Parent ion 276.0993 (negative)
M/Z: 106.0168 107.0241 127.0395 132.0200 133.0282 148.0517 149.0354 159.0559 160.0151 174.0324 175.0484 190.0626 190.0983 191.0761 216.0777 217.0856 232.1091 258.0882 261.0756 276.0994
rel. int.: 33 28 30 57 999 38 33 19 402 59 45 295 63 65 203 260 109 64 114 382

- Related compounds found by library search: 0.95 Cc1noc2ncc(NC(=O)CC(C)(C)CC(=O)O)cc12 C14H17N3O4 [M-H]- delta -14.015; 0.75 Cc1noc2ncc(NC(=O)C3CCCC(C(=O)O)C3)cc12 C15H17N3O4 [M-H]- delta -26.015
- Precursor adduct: [M-H]-
- Neutral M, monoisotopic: 277.1063
- What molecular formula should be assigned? C13H15N3O4
- Exercise: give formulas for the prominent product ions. 261.0756 C12H11N3O4-, 258.0882 C13H12N3O3-, 232.1091 C12H14N3O2-, 216.0777 C11H10N3O2-, 190.0983 C10H12N3O-, 190.0626 C9H8N3O2-, 174.0324 C8H4N3O2-, 160.0151 C7H2N3O2-
- Please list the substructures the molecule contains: carboxylic acid, amide, pyridine
- Connectivity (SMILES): Cc1noc2ncc(NC(=O)CC(C)CC(=O)O)cc12
- Instrument: Bruker timsTOF Pro 2
- Energy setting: stepped 20/40/60 eV
- CCS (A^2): 164.8
